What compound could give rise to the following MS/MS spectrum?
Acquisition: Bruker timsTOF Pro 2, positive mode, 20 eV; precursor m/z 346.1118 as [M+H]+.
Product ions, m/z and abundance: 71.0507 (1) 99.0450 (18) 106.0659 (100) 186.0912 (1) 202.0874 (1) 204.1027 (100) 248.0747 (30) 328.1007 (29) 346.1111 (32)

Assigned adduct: [M+H]+. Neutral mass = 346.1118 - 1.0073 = 345.1045 Da.
75 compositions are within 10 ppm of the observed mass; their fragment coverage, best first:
C11H19N7O2S2 +1.0 ppm, 100%
C16H13F2N5O2 +2.3 ppm, 100%
C18H19NO4S +3.0 ppm, 100%
C10H15N7O7 +3.6 ppm, 100%
Explained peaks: C18H19NO4S ties C10H15N7O7. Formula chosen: C18H19NO4S (+3.0 ppm, RDBE 10).
Working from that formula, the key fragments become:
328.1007 C18H18NO3S+, loss of water (H2O)
248.0747 C13H14NO2S+, loss of C5H6O2
204.1027 C12H14NO2+, loss of C6H6O2S
106.0659 C7H8N+, loss of C11H12O4S
99.0450 C5H7O2+, loss of C13H13NO2S
Answer: N-{2-[(benzenesulfonyl)methyl]phenyl}oxolane-3-carboxamide; C18H19NO4S; O=C(Nc1ccccc1CS(=O)(=O)c1ccccc1)C1CCOC1
